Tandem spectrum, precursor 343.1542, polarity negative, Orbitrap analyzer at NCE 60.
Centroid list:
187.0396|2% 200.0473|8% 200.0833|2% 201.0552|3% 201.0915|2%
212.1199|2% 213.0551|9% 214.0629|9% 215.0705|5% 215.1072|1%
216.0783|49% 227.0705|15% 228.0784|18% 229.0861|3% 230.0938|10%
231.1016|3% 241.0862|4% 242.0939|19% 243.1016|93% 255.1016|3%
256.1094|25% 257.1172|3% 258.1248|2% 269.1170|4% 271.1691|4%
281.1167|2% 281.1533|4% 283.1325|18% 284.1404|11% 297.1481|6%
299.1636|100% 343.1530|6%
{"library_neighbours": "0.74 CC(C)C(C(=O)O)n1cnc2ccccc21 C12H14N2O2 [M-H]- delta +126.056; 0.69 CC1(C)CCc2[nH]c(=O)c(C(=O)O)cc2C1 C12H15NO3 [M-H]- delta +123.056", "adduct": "[M-H]-", "formula": "C20H24O5", "fragments": "299.1636 C19H23O3-, 256.1094 C16H16O3-, 243.1016 C15H15O3-, 242.0939 C15H14O3-, 216.0783 C13H12O3-", "neutral_losses": "CO2 (carbon dioxide) to 299.1636", "smiles": "CC(C)c1cc2c(c(O)c1O)C13CCCC(C)(C)C1C(OC3=O)C2=O", "name": "Galdosol"}
